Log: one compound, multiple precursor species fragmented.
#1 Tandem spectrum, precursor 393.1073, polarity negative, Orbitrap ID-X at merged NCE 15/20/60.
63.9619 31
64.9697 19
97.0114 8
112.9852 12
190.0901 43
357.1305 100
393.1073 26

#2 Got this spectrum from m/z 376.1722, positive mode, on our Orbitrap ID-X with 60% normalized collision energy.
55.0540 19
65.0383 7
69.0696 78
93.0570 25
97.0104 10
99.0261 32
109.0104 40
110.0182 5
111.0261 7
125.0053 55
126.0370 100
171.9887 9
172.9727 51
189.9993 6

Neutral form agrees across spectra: 358.1379 from 393.1073 as [M+Cl]-, 358.1384 from 376.1722 as [M+NH4]+.
FORMULA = C16H26N2O3S2
FRAGMENTS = from the [M+Cl]- precursor, 357.1305 C16H25N2O3S2-, 190.0901 C8H16NO2S-, 97.0114 C5H5S-, 64.9697 HO2S-, 63.9619 O2S-
SMILES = CC(=O)NCCc1ccc(S(=O)(=O)NC2CCCCCCC2)s1
